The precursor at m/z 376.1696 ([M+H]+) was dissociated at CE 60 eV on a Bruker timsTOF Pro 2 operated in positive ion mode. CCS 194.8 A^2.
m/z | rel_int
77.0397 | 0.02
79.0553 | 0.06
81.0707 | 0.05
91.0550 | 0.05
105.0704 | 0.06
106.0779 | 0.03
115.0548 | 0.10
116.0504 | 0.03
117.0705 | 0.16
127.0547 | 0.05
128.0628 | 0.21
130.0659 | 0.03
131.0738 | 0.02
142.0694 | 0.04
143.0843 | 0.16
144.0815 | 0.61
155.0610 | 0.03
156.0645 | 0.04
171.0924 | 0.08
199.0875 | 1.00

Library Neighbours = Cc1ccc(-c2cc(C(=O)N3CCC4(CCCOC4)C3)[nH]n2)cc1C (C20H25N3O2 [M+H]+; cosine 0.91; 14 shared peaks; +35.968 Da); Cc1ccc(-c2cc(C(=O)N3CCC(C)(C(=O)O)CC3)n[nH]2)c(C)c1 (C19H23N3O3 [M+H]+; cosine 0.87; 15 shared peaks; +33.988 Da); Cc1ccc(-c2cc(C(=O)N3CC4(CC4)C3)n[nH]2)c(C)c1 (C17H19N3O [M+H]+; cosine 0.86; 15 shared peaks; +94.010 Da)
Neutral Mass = 375.1617
Formula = C19H25N3O3S
Fragments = 199.0875 C12H11N2O+, 171.0924 C11H11N2+, 105.0704 C8H9+, 81.0707 C6H9+, 79.0553 C6H7+
Diagnostic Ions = 77.0397 = phenyl
Smiles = Cc1ccc(-c2cc(C(=O)NC3CCC(S(C)(=O)=O)CC3)[nH]n2)cc1C
